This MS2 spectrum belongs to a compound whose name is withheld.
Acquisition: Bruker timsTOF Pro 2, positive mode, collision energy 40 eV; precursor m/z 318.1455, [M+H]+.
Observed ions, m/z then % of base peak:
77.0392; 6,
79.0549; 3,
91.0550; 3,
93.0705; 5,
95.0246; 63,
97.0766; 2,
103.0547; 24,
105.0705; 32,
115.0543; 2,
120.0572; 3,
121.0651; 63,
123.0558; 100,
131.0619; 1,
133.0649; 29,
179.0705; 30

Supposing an [M+H]+ ion, M works out to 318.1455 - 1.0073 = 317.1382 Da.
Got 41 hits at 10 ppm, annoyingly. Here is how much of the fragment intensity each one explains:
C9H19N9O2S -0.1 ppm, 100%
C13H20FN3O5 -1.5 ppm, 100%
C16H19N3O4 +2.1 ppm, 100%
C11H20ClN7O2 +4.8 ppm, 100%
C10H20N7O3P +5.4 ppm, 100%
Coverage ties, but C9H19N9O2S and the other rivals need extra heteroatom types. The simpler C16H19N3O4 is right (+2.1 ppm; RDBE 9).
Working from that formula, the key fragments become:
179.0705 C10H11O3+, loss of C6H9N3O
133.0649 C9H9O+, loss of C7H11N3O3
123.0558 C6H7N2O+, loss of C10H13NO3
121.0651 C8H9O+, loss of C8H11N3O3
105.0705 C8H9+, loss of C8H11N3O4
103.0547 C8H7+, loss of C8H13N3O4
95.0246 C4H3N2O+, loss of C12H17NO3
The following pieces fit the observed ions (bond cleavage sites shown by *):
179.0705 *CCc1ccc(OCC(=O)O)cc1
133.0649 *CCc1ccc(OC*)cc1
123.0558 *C(=O)c1cnn(CC)c1
105.0705 *CCc1ccc(*)cc1
The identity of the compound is CCn1cc(C(=O)NCCc2ccc(OCC(=O)O)cc2)cn1, formula C16H19N3O4.
